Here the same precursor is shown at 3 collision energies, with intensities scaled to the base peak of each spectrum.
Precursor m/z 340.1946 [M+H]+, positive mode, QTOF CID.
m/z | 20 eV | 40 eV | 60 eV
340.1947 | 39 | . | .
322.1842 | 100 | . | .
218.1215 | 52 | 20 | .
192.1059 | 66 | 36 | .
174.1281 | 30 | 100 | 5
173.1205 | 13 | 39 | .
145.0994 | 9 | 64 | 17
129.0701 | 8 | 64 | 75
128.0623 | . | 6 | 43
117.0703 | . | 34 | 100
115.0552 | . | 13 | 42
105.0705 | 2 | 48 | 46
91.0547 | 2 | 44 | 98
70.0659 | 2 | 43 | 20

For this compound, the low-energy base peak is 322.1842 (C18H28NO2S+) and the high-energy base peak is 117.0703 (C9H9+).
Which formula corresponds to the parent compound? C18H29NO3S
Write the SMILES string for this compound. CC(C)(C)CCS(=O)(=O)N1CCC(c2ccccc2)C(CO)C1
